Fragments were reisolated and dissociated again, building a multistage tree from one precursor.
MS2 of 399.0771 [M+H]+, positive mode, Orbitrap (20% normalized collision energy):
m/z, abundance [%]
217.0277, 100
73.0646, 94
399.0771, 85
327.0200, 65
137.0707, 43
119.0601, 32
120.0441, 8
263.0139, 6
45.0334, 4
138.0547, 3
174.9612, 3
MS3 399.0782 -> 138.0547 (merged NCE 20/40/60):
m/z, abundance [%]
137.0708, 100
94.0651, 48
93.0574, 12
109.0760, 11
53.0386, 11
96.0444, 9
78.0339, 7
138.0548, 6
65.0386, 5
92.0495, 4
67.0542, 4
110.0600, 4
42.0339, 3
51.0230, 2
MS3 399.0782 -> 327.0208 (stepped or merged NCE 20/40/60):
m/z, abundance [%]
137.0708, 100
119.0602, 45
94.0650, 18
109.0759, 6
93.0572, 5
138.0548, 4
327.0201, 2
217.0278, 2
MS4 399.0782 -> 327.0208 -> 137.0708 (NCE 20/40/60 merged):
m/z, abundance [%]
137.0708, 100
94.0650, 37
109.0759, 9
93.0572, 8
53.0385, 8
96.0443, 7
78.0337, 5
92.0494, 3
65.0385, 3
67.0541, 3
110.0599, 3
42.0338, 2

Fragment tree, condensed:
C17H20ClN2O5S+ -(C4H8O)-> C13H12ClN2O4S+ -(C6H3ClO3S)-> C7H9N2O+
{"formula": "C17H19ClN2O5S", "smiles": "COCC(C)Oc1ccc(Cl)cc1S(=O)(=O)NC(=O)c1ccnc(C)c1"}
